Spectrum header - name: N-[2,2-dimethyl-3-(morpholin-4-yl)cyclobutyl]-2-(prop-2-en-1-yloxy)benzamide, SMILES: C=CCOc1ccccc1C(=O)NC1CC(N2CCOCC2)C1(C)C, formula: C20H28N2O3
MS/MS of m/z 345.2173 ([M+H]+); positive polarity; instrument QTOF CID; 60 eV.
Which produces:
medium: 91.0544 [C7H7+]; 103.0546 [C8H7+]; 105.0336 [C7H5O+]; 124.0762 [C7H10NO+]; 133.0652 [C9H9O+]; 168.1389 [C10H18NO+]
large: 77.0386 [C6H5+]; 79.0543 [C6H7+]; 105.0702 [C8H9+]; 115.0546 [C9H7+]; 121.0288 [C7H5O2+]; 133.0289 [C8H5O2+]
CCS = 184.1
